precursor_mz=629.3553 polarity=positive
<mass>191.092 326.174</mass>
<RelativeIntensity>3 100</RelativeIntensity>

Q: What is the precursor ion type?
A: [2M+Na]+
Q: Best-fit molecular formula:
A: C18H25NO3
Q: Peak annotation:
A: 326.174 C18H25NNaO3+
Q: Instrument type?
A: Bruker timsTOF Pro 2
Q: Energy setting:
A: 20/40/60 eV combined
Q: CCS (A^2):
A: 256.3
